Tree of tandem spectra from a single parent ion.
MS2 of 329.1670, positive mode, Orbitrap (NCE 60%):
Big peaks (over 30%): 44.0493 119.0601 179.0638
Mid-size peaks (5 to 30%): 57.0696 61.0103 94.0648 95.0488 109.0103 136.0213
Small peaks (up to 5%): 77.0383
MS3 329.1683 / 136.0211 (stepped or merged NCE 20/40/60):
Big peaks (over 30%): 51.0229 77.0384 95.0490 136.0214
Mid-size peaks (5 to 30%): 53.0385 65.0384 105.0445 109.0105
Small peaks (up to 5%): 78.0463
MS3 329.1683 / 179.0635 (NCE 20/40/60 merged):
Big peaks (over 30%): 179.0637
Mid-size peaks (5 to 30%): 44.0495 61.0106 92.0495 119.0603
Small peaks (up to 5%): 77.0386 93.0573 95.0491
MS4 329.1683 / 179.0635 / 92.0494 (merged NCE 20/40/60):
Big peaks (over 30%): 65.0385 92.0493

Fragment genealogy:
C19H25N2OS+, minus C12H19NO gives C7H6NS+
C19H25N2OS+, minus C10H14O gives C9H11N2S+, minus C3H5NS gives C6H6N+
- Name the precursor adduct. [M+H]+
- Top-ranked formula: C19H24N2OS
- Putative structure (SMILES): c1ccc(NC(=S)NCCOc2ccc(C(C)(C)C)cc2)cc1
- Which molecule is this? 1-[2-(4-tert-butylphenoxy)ethyl]-3-phenylthiourea
